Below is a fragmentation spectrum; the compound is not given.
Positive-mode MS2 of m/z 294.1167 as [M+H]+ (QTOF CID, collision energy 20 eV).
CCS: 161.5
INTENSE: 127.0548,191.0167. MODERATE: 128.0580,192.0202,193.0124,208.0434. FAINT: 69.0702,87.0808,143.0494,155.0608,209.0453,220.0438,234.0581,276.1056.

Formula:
C15H19NO3S
Which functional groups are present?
alcohol, sulfonamide, benzene ring
What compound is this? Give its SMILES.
c1ccc2ccccc2c1S(=O)(=O)NC(C)C(C)CO
